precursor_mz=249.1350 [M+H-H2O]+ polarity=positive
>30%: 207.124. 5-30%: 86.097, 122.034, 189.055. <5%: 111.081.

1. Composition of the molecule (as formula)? C12H18N4O3
2. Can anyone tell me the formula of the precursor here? C12H17N4O2+
3. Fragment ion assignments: 207.124 C10H15N4O+, 122.034 C5H4N3O+, 111.081 C7H11O+, 86.097 C5H12N+
4. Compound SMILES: CCC(CC)(CC(=O)O)NC(=O)c1nccnc1N
5. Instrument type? Bruker timsTOF Pro 2
6. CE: 20 eV
7. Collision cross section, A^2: 156.0
